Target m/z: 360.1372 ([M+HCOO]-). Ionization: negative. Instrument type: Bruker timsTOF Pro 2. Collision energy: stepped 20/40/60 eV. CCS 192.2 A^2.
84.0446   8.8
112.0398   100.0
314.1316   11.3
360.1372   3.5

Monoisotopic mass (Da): 315.1394
Formula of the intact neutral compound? C14H19F2N3O3
Major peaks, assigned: 314.1316 C14H18F2N3O3-; 112.0398 C5H6NO2-; 84.0446 C4H6NO-
Which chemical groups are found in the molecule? amide, lactam
SMILES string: CNC(=O)C1CC(=O)N(C2CN(C(=O)C3CC(F)(F)C3)C2)C1
